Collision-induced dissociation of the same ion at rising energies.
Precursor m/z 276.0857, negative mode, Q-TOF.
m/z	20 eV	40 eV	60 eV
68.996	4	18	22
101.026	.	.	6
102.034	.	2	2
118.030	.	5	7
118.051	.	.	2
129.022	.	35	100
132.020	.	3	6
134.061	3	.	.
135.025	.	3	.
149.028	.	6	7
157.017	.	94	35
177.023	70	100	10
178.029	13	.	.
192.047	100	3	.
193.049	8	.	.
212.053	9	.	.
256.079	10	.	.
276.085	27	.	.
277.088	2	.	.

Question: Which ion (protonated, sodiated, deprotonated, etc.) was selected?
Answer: [M-H]-
Question: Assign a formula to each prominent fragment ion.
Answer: 256.079 C12H12F2NO3-, 192.047 C10H7FNO2-, 68.996 CF3-
Question: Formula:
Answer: C12H14F3NO3
Question: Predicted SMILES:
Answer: COc1ccc(C(NC(=O)C(C)O)C(F)(F)F)cc1
